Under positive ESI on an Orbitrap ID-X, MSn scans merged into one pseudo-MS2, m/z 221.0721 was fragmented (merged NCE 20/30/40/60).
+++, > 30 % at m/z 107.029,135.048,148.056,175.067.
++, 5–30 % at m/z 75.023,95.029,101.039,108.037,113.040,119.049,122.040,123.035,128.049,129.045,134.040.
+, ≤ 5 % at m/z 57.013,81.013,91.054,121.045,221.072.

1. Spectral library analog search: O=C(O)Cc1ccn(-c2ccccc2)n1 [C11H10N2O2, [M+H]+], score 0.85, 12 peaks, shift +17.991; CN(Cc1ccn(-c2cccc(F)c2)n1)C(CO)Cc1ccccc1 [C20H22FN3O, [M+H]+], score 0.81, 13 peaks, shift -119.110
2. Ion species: [M+H]+
3. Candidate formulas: C11H9FN2O2 (+0.1 ppm), C12H13O2P (-2.2 ppm), C6H12F4N2S (-4.1 ppm); 6 CHNOPSFCl formulas within 5 ppm
4. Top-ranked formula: C11H9FN2O2
5. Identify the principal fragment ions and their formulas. 175.067 C10H8FN2+; 128.049 C9H6N+; 95.029 C6H4F+; 75.023 C6H3+
6. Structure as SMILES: O=C(O)Cc1ccn(-c2ccc(F)cc2)n1
